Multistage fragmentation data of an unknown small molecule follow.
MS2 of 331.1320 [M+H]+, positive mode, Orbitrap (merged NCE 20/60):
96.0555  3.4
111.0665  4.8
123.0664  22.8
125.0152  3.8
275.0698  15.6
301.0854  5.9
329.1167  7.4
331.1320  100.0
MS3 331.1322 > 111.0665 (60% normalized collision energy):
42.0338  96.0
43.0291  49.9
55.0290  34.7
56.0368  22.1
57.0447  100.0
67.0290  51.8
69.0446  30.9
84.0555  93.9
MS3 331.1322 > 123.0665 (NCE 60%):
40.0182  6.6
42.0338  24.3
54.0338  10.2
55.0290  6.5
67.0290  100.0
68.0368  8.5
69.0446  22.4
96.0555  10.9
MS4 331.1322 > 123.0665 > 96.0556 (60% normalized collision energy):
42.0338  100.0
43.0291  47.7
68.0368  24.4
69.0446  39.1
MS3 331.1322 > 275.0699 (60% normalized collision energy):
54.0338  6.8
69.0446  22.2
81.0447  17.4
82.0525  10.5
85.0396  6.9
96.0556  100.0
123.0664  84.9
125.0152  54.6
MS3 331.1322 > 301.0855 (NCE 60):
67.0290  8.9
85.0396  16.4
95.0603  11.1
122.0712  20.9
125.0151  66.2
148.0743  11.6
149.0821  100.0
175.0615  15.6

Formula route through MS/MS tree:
C17H20ClN4O+ -(C12H13ClO)-> C5H7N4+ -(CHN)-> C4H6N3+
C17H20ClN4O+ -(C4H8)-> C13H12ClN4O+
C17H20ClN4O+ -(C2H6)-> C15H14ClN4O+
{"formula": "C17H19ClN4O", "smiles": "O=C(Cc1ccc(Cl)cc1)Nc1cnc(N2CCCCC2)nc1", "name": "2-(4-CHLOROPHENYL)-N-[2-(PIPERIDIN-1-YL)PYRIMIDIN-5-YL]ACETAMIDE"}
